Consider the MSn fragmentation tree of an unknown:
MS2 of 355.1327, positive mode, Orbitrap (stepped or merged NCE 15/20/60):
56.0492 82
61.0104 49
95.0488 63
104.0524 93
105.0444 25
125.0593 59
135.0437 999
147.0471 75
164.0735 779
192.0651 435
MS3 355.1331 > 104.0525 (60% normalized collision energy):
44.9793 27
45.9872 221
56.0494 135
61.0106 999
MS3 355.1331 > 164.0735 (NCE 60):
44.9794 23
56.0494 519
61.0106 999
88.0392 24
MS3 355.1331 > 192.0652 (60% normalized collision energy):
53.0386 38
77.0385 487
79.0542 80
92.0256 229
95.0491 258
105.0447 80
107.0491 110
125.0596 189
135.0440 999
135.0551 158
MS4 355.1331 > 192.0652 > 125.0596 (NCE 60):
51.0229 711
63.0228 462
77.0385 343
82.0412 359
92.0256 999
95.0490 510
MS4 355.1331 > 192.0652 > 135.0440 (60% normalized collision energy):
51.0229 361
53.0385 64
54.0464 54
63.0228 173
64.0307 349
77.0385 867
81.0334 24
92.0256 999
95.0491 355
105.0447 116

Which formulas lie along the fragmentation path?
C16H23N2O5S+ -(C12H13NO5)-> C4H10NS+
C16H23N2O5S+ -(C10H9NO3)-> C6H14NO2S+
C16H23N2O5S+ -(C6H13NO2S)-> C10H10NO3+ -(C2H3NO)-> C8H7O2+
1. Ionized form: [M+H]+
2. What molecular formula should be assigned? C16H22N2O5S
3. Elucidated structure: COC(=O)C(CCSC)NC(=O)CNC(=O)c1ccc(OC)cc1
